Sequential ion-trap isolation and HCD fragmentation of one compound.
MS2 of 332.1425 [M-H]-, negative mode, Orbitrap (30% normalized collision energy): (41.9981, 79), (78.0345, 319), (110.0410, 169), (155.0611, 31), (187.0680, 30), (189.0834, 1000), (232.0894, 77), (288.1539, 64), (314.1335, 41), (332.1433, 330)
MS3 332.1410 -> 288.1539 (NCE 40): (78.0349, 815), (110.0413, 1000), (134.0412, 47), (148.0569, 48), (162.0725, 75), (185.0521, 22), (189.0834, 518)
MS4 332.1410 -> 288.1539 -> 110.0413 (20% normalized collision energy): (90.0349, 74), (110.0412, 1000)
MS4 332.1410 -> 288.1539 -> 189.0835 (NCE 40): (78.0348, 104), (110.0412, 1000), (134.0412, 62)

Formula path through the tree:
C17H19FN3O3- -(CO2)-> C16H19FN3O- -(C5H9NO)-> C11H10FN2-
FORMULA	C17H20FN3O3
SMILES	CCc1c(C(=O)NCC(C)CC(=O)O)cnn1-c1ccc(F)cc1
